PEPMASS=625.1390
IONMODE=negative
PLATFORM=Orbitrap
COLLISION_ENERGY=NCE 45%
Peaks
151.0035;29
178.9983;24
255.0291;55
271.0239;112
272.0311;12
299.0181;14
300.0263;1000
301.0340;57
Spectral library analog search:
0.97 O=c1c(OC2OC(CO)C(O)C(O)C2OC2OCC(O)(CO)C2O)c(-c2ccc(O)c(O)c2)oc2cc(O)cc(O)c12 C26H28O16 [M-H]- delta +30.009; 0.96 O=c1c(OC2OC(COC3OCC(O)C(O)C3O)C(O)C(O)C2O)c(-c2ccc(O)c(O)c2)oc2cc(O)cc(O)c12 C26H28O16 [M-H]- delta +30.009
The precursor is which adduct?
[M-H]-
What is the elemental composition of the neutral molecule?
C27H30O17
How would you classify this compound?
Flavonoids / Flavonoid glycosides
Origin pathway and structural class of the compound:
Shikimates and Phenylpropanoids; Flavonoids
Q: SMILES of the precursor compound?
O=c1c(OC2OC(CO)C(O)C(O)C2OC2OC(CO)C(O)C(O)C2O)c(-c2ccc(O)c(O)c2)oc2cc(O)cc(O)c12
Compound:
Baimaside
Source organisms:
Equisetum arvense, Warburgia stuhlmannii, among others
